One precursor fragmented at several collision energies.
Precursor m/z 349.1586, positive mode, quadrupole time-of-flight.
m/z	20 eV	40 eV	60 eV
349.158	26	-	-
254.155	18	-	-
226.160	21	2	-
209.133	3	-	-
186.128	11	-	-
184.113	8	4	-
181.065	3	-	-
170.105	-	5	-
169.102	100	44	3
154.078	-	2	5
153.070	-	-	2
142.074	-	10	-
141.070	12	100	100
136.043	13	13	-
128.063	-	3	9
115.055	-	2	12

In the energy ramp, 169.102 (C13H13+) starts as the base peak and 141.070 (C11H9+) ends as it.
Adduct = [M+H]+
Formula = C18H24N2O3S
Smiles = CC(Cc1ccc2ccccc2c1)NC(=O)C(C)(C)NS(C)(=O)=O
